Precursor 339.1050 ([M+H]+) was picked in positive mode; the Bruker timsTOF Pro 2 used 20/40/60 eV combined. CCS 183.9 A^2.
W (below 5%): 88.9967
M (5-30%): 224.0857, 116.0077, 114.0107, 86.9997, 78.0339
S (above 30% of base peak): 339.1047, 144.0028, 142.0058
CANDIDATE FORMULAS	C7H21Cl2FN8S (+1.9 ppm), C15H19ClN4OS (+2.7 ppm), C13H18F3N2O3P (-8.8 ppm); 88 CHNOPSFCl formulas within 10 ppm
FORMULA	C15H19ClN4OS
GROUPS	amide; piperazine; thiazole; aryl chloride
SMILES	Cc1nc(N2CCN(C(=O)c3cc(Cl)cn3C)CC2)sc1C
